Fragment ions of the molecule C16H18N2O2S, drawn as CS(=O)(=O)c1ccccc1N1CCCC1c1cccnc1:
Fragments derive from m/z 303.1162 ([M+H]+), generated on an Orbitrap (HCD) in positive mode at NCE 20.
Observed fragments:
[m_z=106.0647 intensity=3 ann=C7H8N+; m_z=119.0725 intensity=5 ann=C8H9N+; m_z=130.0647 intensity=14 ann=C9H8N+; m_z=132.0803 intensity=41 ann=C9H10N+; m_z=224.1305 intensity=3 ann=C15H16N2+; m_z=303.1162 intensity=100 ann=C16H19N2O2S+]
